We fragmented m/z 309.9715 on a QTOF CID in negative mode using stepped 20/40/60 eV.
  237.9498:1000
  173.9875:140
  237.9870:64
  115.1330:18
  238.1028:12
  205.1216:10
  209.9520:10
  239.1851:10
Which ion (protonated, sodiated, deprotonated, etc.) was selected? [M-H]-
So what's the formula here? C10H11Cl2NO4S
Precursor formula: C10H10Cl2NO4S-
Major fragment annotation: 237.9870 C8H10Cl2NOS-, 237.9498 C7H6Cl2NO2S-
Product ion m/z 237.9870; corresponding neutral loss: C2O3
Unsaturation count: 5
Propose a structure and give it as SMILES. C(CN(C)S(=O)(=O)c1cc(Cl)ccc1Cl)C(=O)O
Best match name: 3-(N-methyl-2,5-dichlorobenzenesulfonamido)propanoic acid
